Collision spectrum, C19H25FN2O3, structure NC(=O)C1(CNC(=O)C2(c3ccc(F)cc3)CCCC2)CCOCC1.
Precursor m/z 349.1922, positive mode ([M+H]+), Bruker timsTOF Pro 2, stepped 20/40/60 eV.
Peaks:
#Product m/z,height,annotation
67.0544,2,C5H7+
83.0292,2,
97.0649,6,C6H9O+
109.0451,100,C7H6F+
142.0865,3,C7H12NO2+
163.0920,84,C11H12F+
304.1711,18,C18H23FNO2+
332.1662,65,C19H23FNO3+
349.1923,3,C19H26FN2O3+
Ion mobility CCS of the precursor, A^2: 180.7
